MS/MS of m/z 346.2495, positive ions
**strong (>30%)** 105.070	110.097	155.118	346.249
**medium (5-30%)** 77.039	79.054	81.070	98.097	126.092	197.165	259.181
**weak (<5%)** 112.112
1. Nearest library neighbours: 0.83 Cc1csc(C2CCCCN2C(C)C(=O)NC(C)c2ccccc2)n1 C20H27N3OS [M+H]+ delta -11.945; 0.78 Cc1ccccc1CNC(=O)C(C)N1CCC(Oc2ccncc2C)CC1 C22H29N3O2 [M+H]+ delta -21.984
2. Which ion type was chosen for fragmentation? [M+H]+
3. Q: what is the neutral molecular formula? C20H31N3O2
4. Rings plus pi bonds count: 7
5. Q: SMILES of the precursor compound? CC(NC(=O)CN1CCCCC1CN1CCOCC1)c1ccccc1
6. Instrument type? Bruker timsTOF Pro 2
7. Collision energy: stepped 20/40/60 eV
8. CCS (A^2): 182.5
